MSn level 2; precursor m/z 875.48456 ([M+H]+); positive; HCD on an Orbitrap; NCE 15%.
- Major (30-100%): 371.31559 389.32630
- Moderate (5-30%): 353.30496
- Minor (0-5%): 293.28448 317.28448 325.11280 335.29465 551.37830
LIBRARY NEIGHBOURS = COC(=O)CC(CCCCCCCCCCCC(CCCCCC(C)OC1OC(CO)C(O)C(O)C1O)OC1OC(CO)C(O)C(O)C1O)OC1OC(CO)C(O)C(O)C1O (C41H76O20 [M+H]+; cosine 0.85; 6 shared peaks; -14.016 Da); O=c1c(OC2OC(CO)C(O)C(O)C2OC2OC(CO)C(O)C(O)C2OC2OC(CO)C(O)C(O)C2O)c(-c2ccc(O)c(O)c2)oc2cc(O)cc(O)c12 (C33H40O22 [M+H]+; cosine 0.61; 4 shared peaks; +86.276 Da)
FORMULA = C40H74O20
CLASS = Lipids and lipid-like molecules > Fatty Acyls > Fatty acyl glycosides
SMILES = C1(O)C(CO)OC(OC(CCCCCCCCCCCC(CCCCCC(C)OC2OC(CO)C(O)C(O)C2O)OC2OC(CO)C(O)C(O)C2O)CC(=O)O)C(O)C1O
